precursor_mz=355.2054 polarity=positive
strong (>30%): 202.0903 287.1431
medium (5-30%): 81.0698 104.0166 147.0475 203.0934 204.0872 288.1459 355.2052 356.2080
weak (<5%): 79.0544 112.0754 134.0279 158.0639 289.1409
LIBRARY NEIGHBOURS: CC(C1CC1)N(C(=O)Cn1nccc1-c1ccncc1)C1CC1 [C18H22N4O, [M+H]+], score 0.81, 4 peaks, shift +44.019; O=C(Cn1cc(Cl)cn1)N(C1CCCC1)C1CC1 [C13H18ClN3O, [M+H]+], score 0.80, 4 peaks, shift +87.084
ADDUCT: [M+H]+
CANDIDATE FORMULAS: C18H30N2O3S (+1.2 ppm), C21H26F4 (+3.0 ppm), C11H24F6N6 (+4.1 ppm); 42 CHNOPSFCl formulas within 10 ppm
FORMULA: C18H30N2O3S
SMILES: CC(C1CC1)N(C(=O)CN1CCC2(CCC2)S(=O)(=O)CC1)C1CC1
INSTRUMENT: Bruker timsTOF Pro 2
COLLISION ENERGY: stepped 20/40/60 eV
CCS: 188.2
